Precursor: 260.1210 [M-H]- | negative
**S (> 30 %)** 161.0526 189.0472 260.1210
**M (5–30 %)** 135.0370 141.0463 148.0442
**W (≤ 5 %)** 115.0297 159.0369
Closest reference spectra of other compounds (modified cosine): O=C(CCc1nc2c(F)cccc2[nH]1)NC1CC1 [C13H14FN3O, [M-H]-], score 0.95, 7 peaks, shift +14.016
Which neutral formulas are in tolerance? C14H16FN3O (+2.1 ppm), C11H17F2N3O2 (-2.3 ppm), C12H21FNO2P (-4.3 ppm), C14H19N3S (-6.5 ppm); 12 CHNOPSFCl formulas within 10 ppm
Chemical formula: C14H16FN3O
Which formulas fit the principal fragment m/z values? 189.0472 C10H6FN2O-; 161.0526 C9H6FN2-; 148.0442 C8H5FN2-; 141.0463 C9H5N2-; 135.0370 C7H4FN2-
Which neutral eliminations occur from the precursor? C4H9N (pyrrolidine) to 189.0472
Identify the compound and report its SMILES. c1ccc(F)c2nc(CCC(=O)N3CCCC3)[nH]c12
Instrument: Bruker timsTOF Pro 2
CE: 20/40/60 eV combined
Collision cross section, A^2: 157.2
